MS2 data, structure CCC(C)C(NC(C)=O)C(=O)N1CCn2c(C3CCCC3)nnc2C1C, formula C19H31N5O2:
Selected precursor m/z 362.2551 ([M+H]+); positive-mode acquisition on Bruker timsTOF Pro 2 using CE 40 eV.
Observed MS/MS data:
69.070, 0.02 <C5H9+> | 70.066, 0.04 <C4H8N+> | 72.045, 0.03 <C3H6NO+> | 86.097, 0.67 <C5H12N+> | 128.107, 0.41 <C7H14NO+> | 138.103, 0.04 <C7H12N3+> | 140.107, 0.02 <C8H14NO+> | 164.119, 0.25 <C9H14N3+> | 191.130, 0.02 <C10H15N4+> | 199.144, 0.04 <C10H19N2O2+> | 205.145, 0.05 <C11H17N4+> | 206.152, 0.07 | 207.161, 1.00 <C11H19N4+> | 320.245, 0.03 <C17H30N5O+> | 362.255, 0.09 <C19H32N5O2+>
CCS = 189.2
